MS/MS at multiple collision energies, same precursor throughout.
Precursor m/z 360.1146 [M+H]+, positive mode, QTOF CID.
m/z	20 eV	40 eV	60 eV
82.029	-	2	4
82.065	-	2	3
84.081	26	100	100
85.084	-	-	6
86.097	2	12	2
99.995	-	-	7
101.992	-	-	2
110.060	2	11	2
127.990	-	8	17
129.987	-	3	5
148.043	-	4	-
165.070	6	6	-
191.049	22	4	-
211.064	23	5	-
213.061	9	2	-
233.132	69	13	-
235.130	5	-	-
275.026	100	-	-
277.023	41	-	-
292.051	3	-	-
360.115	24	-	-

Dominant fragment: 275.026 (C10H12ClN2O3S+) at low energy, 84.081 (C5H10N+) at high energy.
1. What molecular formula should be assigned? C15H22ClN3O3S
2. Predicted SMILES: c1(C(=O)N2CCCC(S(=O)(=O)NC3CCCC3)C2)cc(Cl)c[nH]1
